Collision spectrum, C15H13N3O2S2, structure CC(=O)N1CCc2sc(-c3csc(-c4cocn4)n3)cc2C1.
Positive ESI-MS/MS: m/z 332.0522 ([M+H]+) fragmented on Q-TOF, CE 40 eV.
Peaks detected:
112.022 [30],
134.019 [68],
166.999 [62],
233.020 [21] <C11H9N2S2+>,
240.035 [21],
261.015 [999] <C12H9N2OS2+>,
263.012 [99],
273.015 [26] <C13H9N2OS2+>,
290.041 [22] <C13H12N3OS2+>
Ion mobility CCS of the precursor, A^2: 177.9
